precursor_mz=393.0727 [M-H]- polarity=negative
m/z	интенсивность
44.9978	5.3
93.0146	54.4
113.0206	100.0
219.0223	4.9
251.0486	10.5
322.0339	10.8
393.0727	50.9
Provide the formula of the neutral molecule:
C18H16F2N2O4S
Any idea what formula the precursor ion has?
C18H15F2N2O4S-
Structural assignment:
COC(=O)c1c(NC(=O)c2c(F)cccc2F)sc2c1CCN(C(C)=O)C2
Instrument:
Orbitrap ID-X
CE:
stepped or merged NCE 20/30/60
